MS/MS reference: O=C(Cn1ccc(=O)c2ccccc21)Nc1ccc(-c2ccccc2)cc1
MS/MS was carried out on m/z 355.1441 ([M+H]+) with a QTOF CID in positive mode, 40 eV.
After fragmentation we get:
DOMINANT (over 30%) at m/z 146.0606 [C9H8NO+]; 182.0970 [C13H12N+].
INTERMEDIATE (5 to 30%) at m/z 155.0862 [C12H11+]; 158.0609 [C10H8NO+]; 159.0684 [C10H9NO+]; 165.0703; 167.0736 [C12H9N+]; 167.0874; 168.0817 [C12H10N+]; 186.0554 [C11H8NO2+]; 210.0916 [C14H12NO+]; 355.1449 [C23H19N2O2+].
